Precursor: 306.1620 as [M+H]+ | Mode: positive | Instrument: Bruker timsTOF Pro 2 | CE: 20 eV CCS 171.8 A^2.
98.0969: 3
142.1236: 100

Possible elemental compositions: C18H24ClNO (+0.3 ppm), C13H21F2N3O3 (-1.2 ppm), C16H20FN3O2 (+2.5 ppm), C11H23N5O3S (+8.4 ppm); 20 CHNOPSFCl formulas within 10 ppm. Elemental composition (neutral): C16H20FN3O2. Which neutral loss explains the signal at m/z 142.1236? C8H5FN2O. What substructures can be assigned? tertiary amine, benzene ring, aryl fluoride. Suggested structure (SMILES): CCN(Cc1nc(-c2ccccc2F)no1)CC1CCCO1.
